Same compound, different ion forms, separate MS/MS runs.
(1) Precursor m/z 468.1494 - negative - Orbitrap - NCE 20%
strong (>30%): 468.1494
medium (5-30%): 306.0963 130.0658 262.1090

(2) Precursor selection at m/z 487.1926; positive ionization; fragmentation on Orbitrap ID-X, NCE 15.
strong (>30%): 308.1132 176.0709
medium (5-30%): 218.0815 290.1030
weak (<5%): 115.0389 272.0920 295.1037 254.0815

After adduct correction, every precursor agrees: 469.1567 from 468.1494 as [M-H]-, 469.1588 from 487.1926 as [M+NH4]+.
1. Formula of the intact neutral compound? C21H27NO11
2. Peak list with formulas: from the [M-H]- precursor, 306.0963 C15H16NO6-, 262.1090 C14H16NO4-, 130.0658 C9H8N-
3. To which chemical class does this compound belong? Indolyl carboxylic acids and derivatives
4. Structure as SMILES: O=C(O)Cc1cn(C2OCC(O)C(O)C2OC2OC(CO)C(O)C(O)C2O)c2ccccc12
